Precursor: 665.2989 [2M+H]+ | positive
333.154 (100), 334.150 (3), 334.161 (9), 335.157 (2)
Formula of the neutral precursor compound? C14H19F3N4O2
Instrument: Bruker timsTOF Pro 2
CE: 20 eV
Collision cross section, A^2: 226.5
